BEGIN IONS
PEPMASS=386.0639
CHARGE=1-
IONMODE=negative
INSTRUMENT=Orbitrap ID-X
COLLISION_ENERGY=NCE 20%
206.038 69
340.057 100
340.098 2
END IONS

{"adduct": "[M+HCOO]-", "neutral_mass": "341.0657", "formula": "C17H15N3OS2", "smiles": "n1c(NCC(C)(O)c2cc3ccccc3s2)sc2ccncc12"}
